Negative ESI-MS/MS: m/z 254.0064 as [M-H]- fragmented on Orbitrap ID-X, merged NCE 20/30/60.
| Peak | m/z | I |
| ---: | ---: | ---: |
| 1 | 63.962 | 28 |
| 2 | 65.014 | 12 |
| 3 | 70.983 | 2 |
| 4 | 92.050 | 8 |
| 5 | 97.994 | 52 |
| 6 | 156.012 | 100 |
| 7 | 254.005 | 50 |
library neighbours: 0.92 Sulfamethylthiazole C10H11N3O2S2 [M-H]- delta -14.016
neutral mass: 255.0136
candidate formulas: C9H9N3O2S2 (+0.2 ppm), C5H5F3N5O2P (+1.5 ppm), C8H11ClFNO3S (+1.8 ppm); 14 CHNOPSFCl formulas within 5 ppm
formula: C9H9N3O2S2
fragments: 156.012 C6H6NO2S-, 97.994 C3H2N2S-, 63.962 O2S-
smiles: Nc1ccc(S(=O)(=O)Nc2nccs2)cc1
name: sulfathiazole
